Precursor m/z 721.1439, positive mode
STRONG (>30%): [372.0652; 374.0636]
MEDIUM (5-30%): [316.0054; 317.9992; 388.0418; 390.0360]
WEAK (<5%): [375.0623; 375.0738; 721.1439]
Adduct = [2M+Na]+
Formula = C15H16ClN5OS
Fragments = 372.0652 C15H16ClN5NaOS+; 316.0054 C13H7ClN5OS+
Rdbe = 10
Name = 2-{[(4-tert-butyl-4H-1,2,4-triazol-3-yl)sulfanyl]methyl}-5-(3-chlorophenyl)-1,3,4-oxadiazole
Smiles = CC(C)(C)n1cnnc1SCc1nnc(-c2cccc(Cl)c2)o1
Instrument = Bruker timsTOF Pro 2
Collision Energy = stepped 20/40/60 eV
Ccs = 246.1
